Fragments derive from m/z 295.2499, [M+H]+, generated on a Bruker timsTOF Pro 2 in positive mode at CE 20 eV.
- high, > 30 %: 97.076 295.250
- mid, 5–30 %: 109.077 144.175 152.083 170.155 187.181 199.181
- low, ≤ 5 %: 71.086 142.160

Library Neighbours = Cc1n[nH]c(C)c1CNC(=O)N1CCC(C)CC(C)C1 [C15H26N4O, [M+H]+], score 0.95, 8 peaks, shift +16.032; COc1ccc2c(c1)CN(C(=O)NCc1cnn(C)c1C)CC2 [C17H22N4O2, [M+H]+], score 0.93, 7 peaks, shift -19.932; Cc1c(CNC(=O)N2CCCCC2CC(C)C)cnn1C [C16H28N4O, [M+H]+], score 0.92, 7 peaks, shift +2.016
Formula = C16H30N4O
Precursor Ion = C16H31N4O+
Fragments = 199.181 C11H23N2O+; 170.155 C10H20NO+; 152.083 C7H10N3O+; 109.077 C6H9N2+; 97.076 C5H9N2+
Smiles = Cc1n[nH]c(C)c1CNC(=O)N(CC(C)C)CC(C)(C)C
Name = 1-[(3,5-dimethyl-1H-pyrazol-4-yl)methyl]-3-(2,2-dimethylpropyl)-3-(2-methylpropyl)urea
